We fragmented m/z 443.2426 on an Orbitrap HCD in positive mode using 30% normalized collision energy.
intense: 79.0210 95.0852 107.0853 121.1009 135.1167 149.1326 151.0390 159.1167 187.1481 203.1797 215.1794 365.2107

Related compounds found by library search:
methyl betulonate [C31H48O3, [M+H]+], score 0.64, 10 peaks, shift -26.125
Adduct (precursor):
[M+H]+
What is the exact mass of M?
442.2355
Which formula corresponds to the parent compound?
C26H34O6
Class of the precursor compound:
Steroid lactones
Assign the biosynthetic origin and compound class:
Terpenoids > Steroids
Please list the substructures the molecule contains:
ester; alcohol; epoxide; steroid-type tetracycle
Any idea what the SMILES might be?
CC(=O)OC1C(c2ccc(=O)oc2)C2(C)CCC3C(CCC4CC(O)CCC43C)C23OC13
Which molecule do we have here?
Cinobufagin
Source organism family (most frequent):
Bufonidae
